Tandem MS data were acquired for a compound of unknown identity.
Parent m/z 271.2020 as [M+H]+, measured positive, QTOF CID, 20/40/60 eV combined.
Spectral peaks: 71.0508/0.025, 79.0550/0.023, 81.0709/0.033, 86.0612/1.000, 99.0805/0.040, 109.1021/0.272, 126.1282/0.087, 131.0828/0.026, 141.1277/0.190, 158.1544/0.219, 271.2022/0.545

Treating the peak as [M+H]+ leaves a neutral of 271.2020 - 1.0073 = 270.1947 Da.
The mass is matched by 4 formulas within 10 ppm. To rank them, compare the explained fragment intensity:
C14H26N2O3 +1.4 ppm, 28%
C12H23FN6 -7.8 ppm, 5%
C7H23FN8O2 +7.1 ppm, 0%
C14H26F4 -8.7 ppm, 0%
Best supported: C14H26N2O3, mass error +1.4 ppm, RDBE 3.
Annotated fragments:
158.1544 C9H20NO+, loss of C5H7NO2
141.1277 C9H17O+, loss of C5H10N2O2
126.1282 C8H16N+, loss of C6H11NO3
109.1021 C8H13+, loss of C6H14N2O3
99.0805 C6H11O+, loss of C8H16N2O2
86.0612 C4H8NO+, loss of C10H19NO2
81.0709 C6H9+, loss of C8H18N2O3
Bond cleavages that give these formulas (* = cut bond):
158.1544 *NC1CC(OC)C1(CC)CC
141.1277 *C1CC(OC)C1(CC)CC
126.1282 *NC1CC(*)C1(CC)CC
109.1021 *C1CC(*)C1(CC)CC
Answer: C14H26N2O3, CCC1(CC)C(NC(=O)C2COCCN2)CC1OC
